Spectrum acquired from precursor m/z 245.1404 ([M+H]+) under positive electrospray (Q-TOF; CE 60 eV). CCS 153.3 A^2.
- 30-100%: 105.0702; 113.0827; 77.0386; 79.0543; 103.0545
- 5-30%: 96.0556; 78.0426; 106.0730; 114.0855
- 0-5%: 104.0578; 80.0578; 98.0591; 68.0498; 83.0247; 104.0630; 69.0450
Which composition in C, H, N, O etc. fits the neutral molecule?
C13H16N4O
Anyone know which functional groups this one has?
amide; benzene ring
Molecular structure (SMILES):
Cc1ccccc1CC(=O)Nc1nnc(C)n1C
Substance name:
N-(4,5-dimethyl-4H-1,2,4-triazol-3-yl)-2-(2-methylphenyl)acetamide
